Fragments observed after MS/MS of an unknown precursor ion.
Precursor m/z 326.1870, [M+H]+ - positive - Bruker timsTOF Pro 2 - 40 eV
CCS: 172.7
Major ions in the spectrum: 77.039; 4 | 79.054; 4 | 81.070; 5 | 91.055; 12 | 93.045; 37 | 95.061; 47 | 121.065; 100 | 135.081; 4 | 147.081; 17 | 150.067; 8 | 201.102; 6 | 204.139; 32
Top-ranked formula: C19H23N3O2
Enter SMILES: COc1ccc(C2CCCCCN2C(=O)c2ccnc(C)n2)cc1
Name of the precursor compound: 2-(4-methoxyphenyl)-1-(2-methylpyrimidine-4-carbonyl)azepane
